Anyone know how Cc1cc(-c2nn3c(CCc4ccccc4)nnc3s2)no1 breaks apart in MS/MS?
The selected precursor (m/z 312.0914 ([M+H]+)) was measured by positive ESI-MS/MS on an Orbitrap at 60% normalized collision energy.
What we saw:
big peaks (> 30 %): 221.0368 / 126.0005 / 91.0539 / 83.9899
mid-size peaks (5–30 %): 144.0111 / 132.0804 / 131.0145 / 130.0648 / 123.0424 / 109.0393 / 105.0696 / 94.0396 / 57.9869 / 54.0336 / 44.9791 / 43.0177
